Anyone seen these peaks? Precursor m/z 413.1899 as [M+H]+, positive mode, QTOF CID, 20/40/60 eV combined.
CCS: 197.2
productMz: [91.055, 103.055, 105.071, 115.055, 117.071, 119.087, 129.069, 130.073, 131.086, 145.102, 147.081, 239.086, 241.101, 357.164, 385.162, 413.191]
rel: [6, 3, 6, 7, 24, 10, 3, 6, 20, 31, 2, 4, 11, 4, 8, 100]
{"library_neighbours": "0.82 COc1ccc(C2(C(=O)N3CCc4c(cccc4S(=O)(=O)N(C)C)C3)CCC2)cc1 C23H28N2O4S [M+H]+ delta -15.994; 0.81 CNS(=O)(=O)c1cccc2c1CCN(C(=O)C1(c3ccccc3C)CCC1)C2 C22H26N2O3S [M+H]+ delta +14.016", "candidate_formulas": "C23H25F5O (+0.2 ppm), C21H22F2N6O (+0.7 ppm), C23H28N2O3S (+1.4 ppm), C11H28F3N6O5P (+3.7 ppm), C16H25FN8O2S (+5.1 ppm); 124 CHNOPSFCl formulas within 10 ppm", "formula": "C23H28N2O3S", "neutral_losses": "C2H4 (ethylene) to 385.162", "smiles": "Cc1cccc(C2(C(=O)N3CCc4c(cccc4S(=O)(=O)N(C)C)C3)CCC2)c1"}
